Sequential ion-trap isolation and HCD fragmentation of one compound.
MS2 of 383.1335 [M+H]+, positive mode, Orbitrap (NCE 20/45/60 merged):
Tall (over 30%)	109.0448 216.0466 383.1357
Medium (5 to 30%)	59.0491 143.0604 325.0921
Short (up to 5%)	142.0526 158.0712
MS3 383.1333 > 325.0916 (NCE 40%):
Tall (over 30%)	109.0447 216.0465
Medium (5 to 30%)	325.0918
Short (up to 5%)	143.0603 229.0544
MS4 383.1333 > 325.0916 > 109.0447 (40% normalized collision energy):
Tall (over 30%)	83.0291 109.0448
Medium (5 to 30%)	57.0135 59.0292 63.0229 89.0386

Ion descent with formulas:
C20H20FN4OS+ -(C3H6O)-> C17H14FN4S+ -(C10H8N4S)-> C7H6F+
What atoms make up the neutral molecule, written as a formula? C20H19FN4OS. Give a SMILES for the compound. COCCn1c(SCc2ccccc2F)nnc1-c1c[nH]c2ccccc12.
